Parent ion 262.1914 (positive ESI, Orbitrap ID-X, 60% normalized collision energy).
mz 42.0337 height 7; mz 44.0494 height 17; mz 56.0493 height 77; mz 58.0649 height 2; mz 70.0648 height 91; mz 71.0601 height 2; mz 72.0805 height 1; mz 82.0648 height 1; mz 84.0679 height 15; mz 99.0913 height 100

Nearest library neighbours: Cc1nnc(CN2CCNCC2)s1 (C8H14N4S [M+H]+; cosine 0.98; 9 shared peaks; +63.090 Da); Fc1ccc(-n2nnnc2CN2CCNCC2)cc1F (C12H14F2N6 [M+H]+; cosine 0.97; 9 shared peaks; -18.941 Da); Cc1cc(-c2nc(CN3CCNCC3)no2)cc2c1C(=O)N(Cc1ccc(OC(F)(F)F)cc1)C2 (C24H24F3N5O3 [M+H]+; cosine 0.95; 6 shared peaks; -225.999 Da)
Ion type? [M+H]+
So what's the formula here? C15H23N3O
Which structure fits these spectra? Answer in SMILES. Cc1cc(C)c(NC(=O)CN2CCNCC2)c(C)c1
